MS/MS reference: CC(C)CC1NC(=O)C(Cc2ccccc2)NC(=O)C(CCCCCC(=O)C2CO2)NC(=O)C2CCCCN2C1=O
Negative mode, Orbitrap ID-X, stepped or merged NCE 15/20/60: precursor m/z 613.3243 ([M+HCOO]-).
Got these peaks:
567.3172;1.00
127.0874;0.47
223.1445;0.27
166.0743;0.16
137.0718;0.16
118.0659;0.15
140.0715;0.11
167.0823;0.11
184.1086;0.10
153.0666;0.10
242.1180;0.09
166.0876;0.08
